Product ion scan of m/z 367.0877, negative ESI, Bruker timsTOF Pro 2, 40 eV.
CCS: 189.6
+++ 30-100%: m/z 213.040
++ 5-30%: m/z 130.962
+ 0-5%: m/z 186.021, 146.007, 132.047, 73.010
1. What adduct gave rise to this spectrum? [M-H]-
2. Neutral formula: C13H19F3N4OS2
3. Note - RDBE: 5
4. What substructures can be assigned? amide, thioether, trifluoromethyl
5. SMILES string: CC(Sc1nnc(NC2CCCCC2)s1)C(=O)NCC(F)(F)F
